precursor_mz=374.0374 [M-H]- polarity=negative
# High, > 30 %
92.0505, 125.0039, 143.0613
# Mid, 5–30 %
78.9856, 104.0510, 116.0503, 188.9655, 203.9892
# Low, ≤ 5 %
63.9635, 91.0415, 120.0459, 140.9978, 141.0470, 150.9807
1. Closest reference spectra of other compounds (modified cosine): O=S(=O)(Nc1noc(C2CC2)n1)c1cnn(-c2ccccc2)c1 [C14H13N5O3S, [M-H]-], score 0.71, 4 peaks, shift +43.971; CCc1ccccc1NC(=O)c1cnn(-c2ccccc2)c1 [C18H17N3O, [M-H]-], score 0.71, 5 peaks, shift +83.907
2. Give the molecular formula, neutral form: C17H14ClN3O3S
3. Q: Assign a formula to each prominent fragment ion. 143.0613 C9H7N2-, 92.0505 C6H6N-, 78.9856 CH3O2S-
4. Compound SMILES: CS(=O)(=O)c1cc(NC(=O)c2cnn(-c3ccccc3)c2)ccc1Cl
5. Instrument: Bruker timsTOF Pro 2
6. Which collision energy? 60 eV
7. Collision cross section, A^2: 191.6
